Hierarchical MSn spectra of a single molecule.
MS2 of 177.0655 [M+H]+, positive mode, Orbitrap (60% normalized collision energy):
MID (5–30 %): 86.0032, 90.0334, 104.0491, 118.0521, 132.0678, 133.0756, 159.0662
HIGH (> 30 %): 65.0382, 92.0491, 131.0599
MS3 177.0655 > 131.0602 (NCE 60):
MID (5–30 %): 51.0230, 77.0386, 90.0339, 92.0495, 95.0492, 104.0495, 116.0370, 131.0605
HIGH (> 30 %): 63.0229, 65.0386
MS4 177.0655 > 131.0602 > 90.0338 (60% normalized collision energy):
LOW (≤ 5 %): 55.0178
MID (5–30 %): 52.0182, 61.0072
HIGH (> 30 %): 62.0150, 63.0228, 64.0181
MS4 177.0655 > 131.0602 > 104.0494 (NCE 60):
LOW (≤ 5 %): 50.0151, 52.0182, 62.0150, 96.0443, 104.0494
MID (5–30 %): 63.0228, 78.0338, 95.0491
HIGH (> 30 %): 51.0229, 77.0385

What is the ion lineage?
C9H9N2O2+ -(CH2O2)-> C8H7N2+ -(C2H3N)-> C6H4N+
C9H9N2O2+ -(CH2O2)-> C8H7N2+ -(CHN)-> C7H6N+
Predicted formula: C9H8N2O2. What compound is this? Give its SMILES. Cn1cnc2cc(C(=O)O)ccc21.
